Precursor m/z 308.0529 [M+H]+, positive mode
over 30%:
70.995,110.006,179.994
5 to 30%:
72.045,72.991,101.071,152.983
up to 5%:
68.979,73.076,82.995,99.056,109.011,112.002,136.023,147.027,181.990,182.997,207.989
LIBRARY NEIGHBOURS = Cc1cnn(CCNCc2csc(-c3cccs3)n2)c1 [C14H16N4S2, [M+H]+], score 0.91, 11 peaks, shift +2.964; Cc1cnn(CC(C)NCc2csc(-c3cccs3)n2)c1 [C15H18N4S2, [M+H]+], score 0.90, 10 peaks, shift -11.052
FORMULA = C13H13N3O2S2
FRAGMENTS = 179.994 C8H6NS2+, 110.006 C5H4NS+, 101.071 C4H9N2O+, 72.045 C3H6NO+
SMILES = O=C1CN(C(=O)Cc2csc(-c3ccsc3)n2)CCN1
INSTRUMENT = Bruker timsTOF Pro 2
COLLISION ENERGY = 60 eV
CCS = 170.5
